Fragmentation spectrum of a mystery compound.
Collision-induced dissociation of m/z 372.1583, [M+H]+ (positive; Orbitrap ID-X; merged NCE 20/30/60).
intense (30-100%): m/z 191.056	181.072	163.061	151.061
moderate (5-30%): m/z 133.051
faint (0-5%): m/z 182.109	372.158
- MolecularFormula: C17H18FN7O2
- Enter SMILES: C(C(=O)N1CCN(c2cncc(F)c2)CC1)n1cnc2c(cnn2C)c1=O
